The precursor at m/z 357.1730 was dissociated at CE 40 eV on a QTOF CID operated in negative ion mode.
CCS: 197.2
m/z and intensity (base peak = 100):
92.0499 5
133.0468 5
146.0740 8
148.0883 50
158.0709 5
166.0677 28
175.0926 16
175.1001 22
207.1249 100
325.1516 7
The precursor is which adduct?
[M-H]-
What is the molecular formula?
C19H23FN4O2
Which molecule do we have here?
1-[(2S,4R)-2-(3-cyclopropyl-1H-1,2,4-triazol-5-yl)-4-methoxypyrrolidin-1-yl]-3-(4-fluorophenyl)propan-1-one
Inferred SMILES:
COC1CC(c2nc(C3CC3)n[nH]2)N(C(=O)CCc2ccc(F)cc2)C1
